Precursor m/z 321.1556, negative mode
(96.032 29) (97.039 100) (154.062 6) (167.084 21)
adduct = [M-H]-
formula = C15H22N4O4
fragments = 167.084 C8H11N2O2-, 154.062 C6H8N3O2-, 97.039 C4H5N2O-
rdbe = 7
groups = carboxylic acid; amide; tertiary amine; piperazine
smiles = Cc1cc(NC(=O)CN2CCN(C(C(=O)O)C3CC3)CC2)no1
instrument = Bruker timsTOF Pro 2
collision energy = 40 eV
ccs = 197.8
